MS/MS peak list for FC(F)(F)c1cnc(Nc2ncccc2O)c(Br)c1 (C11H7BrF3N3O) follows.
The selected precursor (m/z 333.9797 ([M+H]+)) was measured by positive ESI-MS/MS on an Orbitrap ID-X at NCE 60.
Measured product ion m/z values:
DOMINANT, > 30 %: m/z 238.0591 254.0540
INTERMEDIATE, 5–30 %: m/z 56.0496 93.0449 240.9588 241.9428
MINOR, ≤ 5 %: m/z 66.0339 84.0445 94.0527 226.0593
